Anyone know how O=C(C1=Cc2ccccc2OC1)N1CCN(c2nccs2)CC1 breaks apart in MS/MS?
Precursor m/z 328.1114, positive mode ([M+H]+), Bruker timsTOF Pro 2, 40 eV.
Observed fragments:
{"mz": [159.044,131.050,115.055,103.055,77.039],
 "intensity": [100,26,68,3,2],
 "label": ["C10H7O2+","C9H7O+","C9H7+","C8H7+","C6H5+"]}
Ion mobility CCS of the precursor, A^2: 178.2
